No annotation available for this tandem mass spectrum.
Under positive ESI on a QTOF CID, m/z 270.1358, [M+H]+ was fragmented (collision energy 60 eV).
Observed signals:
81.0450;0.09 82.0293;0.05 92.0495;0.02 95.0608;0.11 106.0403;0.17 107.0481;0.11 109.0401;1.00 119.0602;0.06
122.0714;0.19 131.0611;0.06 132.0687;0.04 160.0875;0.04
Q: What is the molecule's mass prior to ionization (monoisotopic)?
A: 269.1277
Q: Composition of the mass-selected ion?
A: C14H16N5O+
Q: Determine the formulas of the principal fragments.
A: 122.0714 C6H8N3+; 109.0401 C5H5N2O+; 106.0403 C5H4N3+
Q: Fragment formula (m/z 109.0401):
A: C5H5N2O+
Q: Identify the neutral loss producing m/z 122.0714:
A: C8H8N2O
Q: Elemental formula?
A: C14H15N5O
Q: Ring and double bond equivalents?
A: 10
Q: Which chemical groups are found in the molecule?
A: amide; benzene ring; imidazole; pyrazole
Q: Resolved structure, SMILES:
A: CN(C(=O)c1ccnn1C)c1nc2ccccc2n1C
